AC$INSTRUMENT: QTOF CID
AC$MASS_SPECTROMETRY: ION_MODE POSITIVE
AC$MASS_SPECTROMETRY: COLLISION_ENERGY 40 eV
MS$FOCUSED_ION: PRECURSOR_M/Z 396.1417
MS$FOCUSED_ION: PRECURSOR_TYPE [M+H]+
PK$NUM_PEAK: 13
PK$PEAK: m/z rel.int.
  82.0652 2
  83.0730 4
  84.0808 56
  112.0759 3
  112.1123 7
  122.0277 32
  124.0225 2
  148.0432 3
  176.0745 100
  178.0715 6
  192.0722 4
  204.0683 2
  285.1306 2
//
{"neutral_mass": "395.1337", "candidate_formulas": "C11H23ClN9O3P (-1.5 ppm), C18H25N3O3S2 (+1.7 ppm), C14H29F3NO2PS2 (+3.7 ppm), C9H24Cl2FN9O3 (-4.8 ppm), C14H21N9OS2 (+8.5 ppm); 133 CHNOPSFCl formulas within 10 ppm", "formula": "C18H25N3O3S2", "diagnostic_ions": "84.0808 = tetrahydropyridinium (piperidine type)", "groups": "amide; nitrile; sulfonamide; piperidine; thiophene", "smiles": "c1(C#N)c(NC(=O)C2CCCN(S(=O)(=O)CC)C2)sc2c1CCCCC2"}
